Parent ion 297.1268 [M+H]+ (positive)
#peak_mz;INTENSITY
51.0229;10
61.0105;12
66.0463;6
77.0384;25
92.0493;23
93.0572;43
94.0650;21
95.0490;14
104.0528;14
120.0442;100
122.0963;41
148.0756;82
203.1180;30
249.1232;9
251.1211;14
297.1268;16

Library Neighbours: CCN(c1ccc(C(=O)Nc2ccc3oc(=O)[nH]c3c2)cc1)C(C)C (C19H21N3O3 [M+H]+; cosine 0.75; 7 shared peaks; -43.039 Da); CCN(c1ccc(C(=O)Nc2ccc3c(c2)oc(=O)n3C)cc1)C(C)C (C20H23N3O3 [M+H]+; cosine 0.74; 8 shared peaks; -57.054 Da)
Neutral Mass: 296.1195
Formula: C14H20N2O3S
Fragments: 148.0756 C9H10NO+, 120.0442 C7H6NO+, 93.0572 C6H7N+
Diagnostic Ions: 77.0384 = phenyl
Smiles: O=C(NC(CCSC)C(=O)O)N(CC)c1ccccc1
Instrument: Orbitrap ID-X, MSn scans merged into one pseudo-MS2
Collision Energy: stepped or merged NCE 15/20/40/60
